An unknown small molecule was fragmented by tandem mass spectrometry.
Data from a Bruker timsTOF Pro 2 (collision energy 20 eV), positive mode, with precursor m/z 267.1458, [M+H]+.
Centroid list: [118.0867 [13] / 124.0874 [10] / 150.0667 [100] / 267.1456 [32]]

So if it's [M+H]+, the molecule itself is 267.1458 - 1.0073 = 266.1385 Da.
10 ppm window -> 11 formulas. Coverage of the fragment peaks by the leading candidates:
C12H18N4O3 +2.4 ppm, 100%
C10H23N2O4P -3.8 ppm, 100%
C11H23ClN2O3 -4.5 ppm, 92%
C10H15FN8 -6.9 ppm, 89%
C12H18F4N2 -7.8 ppm, 81%
Equal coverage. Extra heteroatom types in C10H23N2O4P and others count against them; C12H18N4O3 stands (+2.4 ppm, RDBE 6).
Sub-formulas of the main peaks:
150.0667 C7H8N3O+, loss of C5H11NO2
124.0874 C6H10N3+, loss of C6H9NO3
118.0867 C5H12NO2+, loss of C7H7N3O
Explained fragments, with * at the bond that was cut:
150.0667 *C(=O)Nc1cnc(CC)nc1
124.0874 *Nc1cnc(CC)nc1
118.0867 *NC1(CO)CCOC1
Assigned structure CCc1ncc(NC(=O)NC2(CO)CCOC2)cn1; molecular formula C12H18N4O3.
